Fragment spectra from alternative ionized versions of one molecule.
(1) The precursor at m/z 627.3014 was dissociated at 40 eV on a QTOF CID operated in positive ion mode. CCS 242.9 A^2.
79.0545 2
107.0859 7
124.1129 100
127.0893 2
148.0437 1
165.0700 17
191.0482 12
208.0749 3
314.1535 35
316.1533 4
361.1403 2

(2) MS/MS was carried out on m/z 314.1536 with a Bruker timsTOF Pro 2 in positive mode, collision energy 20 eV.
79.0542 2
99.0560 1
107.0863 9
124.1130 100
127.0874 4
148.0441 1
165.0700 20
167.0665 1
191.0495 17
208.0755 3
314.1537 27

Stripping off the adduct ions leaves 313.1471 from 627.3014 as [2M+H]+, 313.1463 from 314.1536 as [M+H]+.
1. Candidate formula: C14H23N3O3S
2. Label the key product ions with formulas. from the [2M+H]+ precursor, 314.1535 C14H24N3O3S+, 208.0749 C6H14N3O3S+, 191.0482 C6H11N2O3S+, 124.1129 C8H14N+, 107.0859 C8H11+
3. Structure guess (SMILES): O=C(NCCN1CCCS1(=O)=O)NC1C2C3CCC(C3)C12
